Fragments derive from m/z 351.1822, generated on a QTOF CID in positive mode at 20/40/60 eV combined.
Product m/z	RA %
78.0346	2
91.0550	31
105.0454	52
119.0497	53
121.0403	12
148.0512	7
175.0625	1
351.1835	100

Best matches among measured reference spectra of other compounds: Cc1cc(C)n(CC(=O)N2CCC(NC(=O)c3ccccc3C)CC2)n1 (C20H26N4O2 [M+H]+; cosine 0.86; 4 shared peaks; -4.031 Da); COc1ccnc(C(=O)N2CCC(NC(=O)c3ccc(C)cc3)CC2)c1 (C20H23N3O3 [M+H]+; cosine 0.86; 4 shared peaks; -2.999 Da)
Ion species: [M+H]+
Which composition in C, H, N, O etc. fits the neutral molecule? C20H22N4O2
Functional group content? amide, benzene ring, pyridine
What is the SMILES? Cc1ccccc1C(=O)NC(CC(C)C)c1nc(-c2ccncc2)no1
